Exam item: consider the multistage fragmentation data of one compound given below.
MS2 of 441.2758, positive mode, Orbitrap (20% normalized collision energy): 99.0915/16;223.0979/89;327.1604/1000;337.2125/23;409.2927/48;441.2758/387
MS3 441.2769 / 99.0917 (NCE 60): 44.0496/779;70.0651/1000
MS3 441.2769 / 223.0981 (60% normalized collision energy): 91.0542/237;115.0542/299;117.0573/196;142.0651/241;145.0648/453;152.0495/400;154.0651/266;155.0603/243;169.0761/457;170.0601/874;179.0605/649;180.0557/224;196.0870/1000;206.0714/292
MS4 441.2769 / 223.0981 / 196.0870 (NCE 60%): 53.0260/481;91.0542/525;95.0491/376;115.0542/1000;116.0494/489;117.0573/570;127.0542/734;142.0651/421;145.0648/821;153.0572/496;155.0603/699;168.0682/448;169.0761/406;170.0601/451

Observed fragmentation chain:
C27H33N6+, minus C22H22N4 gives C5H11N2+
C27H33N6+, minus C14H22N2 gives C13H11N4+, minus CHN gives C12H10N3+
ADDUCT: [M+H]+
FORMULA: C27H32N6
SMILES: CCN1CCN(Cc2ccc(-c3cc4c(NC(C)c5ccccc5)ncnc4[nH]3)cc2)CC1
NAME: 6-[4-[(4-ethylpiperazin-1-yl)methyl]phenyl]-N-[(1R)-1-phenylethyl]-1,7-dihydropyrrolo[2,3-d]pyrimidin-4-imine
